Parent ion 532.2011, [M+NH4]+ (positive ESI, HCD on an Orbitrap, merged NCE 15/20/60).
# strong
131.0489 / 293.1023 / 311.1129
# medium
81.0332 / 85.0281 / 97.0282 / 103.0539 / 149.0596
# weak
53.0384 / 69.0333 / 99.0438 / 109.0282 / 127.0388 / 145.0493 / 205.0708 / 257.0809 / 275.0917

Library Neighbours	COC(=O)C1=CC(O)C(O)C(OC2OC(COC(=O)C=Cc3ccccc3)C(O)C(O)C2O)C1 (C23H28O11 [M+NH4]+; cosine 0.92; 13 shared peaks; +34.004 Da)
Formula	C23H30O13
Precursor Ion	C23H34NO13+
Fragments	311.1129 C15H19O7+, 293.1023 C15H17O6+, 149.0596 C9H9O2+, 131.0489 C9H7O+, 103.0539 C8H7+
Class	Phenylpropanoids and polyketides > Cinnamic acids and derivatives > Cinnamic acid esters
Groups	ester; alcohol; glycoside; benzene ring
Smiles	CC(=O)OC1C(CO)OC(CO)(OC2OC(COC(=O)C=Cc3ccccc3)C(O)C(O)C2O)C1O
